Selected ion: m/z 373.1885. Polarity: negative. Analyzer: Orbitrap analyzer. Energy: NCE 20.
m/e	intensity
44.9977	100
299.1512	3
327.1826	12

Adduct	[M+HCOO]-
Neutral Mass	328.1899
Formula	C18H24N4O2
Neutral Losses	CH2O2 (formic acid from the adduct) to 327.1826
Rdbe	9
Smiles	CCOc1ccccc1CCNC(=O)C1CCc2nc(C)nn2C1
